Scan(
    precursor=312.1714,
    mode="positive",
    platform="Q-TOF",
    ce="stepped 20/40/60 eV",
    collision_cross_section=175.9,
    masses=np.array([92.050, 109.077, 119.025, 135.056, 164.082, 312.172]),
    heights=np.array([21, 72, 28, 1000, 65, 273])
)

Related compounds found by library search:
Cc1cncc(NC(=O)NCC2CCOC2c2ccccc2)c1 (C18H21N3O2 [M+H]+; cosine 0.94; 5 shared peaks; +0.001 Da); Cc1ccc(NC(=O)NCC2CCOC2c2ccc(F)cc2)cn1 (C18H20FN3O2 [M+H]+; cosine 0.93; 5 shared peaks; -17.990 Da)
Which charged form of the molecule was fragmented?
[M+H]+
Candidate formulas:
C13H24F3N3S (-0.6 ppm), C18H21N3O2 (+2.4 ppm), C10H25N5O4S (+4.5 ppm), C11H18FN9O (+7.4 ppm); 24 CHNOPSFCl formulas within 10 ppm
What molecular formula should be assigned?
C18H21N3O2
Precursor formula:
C18H22N3O2+
Unsaturation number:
10
Molecule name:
1-(6-methylpyridin-3-yl)-3-{[(2S,3R)-2-phenyloxolan-3-yl]methyl}urea
Suggested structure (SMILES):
Cc1ccc(NC(=O)NCC2CCOC2c2ccccc2)cn1
